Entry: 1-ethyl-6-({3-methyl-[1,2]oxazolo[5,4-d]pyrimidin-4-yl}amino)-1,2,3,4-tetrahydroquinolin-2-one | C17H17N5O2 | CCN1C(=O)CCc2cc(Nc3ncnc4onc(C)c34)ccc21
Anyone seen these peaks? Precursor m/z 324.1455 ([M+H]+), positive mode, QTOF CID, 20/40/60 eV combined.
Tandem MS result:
118.0657 3 C8H8N+
132.0813 2 C9H10N+
133.0770 4 C8H9N2+
161.0720 4 C9H9N2O+
182.0723 3
189.1030 7 C11H13N2O+
196.0876 3
201.1027 5
211.0751 3
226.0958 2
239.1021 4
254.1297 8
269.1036 5
296.1149 3 C15H14N5O2+
297.1350 8
324.1468 100 C17H18N5O2+
CCS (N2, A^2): 184.3
